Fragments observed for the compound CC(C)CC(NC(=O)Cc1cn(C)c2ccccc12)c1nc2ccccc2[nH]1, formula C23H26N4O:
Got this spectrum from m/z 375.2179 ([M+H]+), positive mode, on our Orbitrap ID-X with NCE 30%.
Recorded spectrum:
# weak
131.060, 145.076, 214.087
# medium
144.081, 172.076, 204.150, 375.220
# strong
187.123
